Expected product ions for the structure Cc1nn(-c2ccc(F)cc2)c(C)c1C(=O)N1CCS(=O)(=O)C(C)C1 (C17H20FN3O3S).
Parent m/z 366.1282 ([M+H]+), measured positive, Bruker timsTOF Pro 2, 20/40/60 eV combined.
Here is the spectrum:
-----
366.129 (999) C17H21FN3O3S+
217.078 (270) C12H10FN2O+
148.056 (69)
122.041 (58)
176.044 (53)
136.056 (48)
189.082 (44) C11H10FN2+
162.072 (35)
190.067 (33)
174.061 (30)
-----
CCS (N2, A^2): 187.0
